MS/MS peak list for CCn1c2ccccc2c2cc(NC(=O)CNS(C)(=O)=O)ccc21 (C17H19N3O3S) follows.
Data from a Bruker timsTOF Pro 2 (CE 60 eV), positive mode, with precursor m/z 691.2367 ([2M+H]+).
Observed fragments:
108.011|45
182.085|42
210.115|349
211.123|1000
221.108|312
223.123|30
